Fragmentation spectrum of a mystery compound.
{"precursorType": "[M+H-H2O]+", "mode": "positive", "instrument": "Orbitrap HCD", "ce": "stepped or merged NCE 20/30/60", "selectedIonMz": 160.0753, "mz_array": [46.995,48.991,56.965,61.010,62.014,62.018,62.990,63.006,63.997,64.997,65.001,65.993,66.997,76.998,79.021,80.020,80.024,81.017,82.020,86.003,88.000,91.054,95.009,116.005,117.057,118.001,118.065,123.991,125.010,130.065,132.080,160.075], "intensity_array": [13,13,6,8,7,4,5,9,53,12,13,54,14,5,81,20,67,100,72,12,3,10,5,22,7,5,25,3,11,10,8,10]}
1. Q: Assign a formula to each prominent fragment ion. 130.065 C9H8N+; 118.065 C8H8N+; 91.054 C7H7+
2. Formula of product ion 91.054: C7H7+
3. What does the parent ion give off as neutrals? CH2O (formaldehyde) to 130.065
4. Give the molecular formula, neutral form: C10H11NO2
5. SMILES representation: O=C(O)CC1CNc2ccccc21
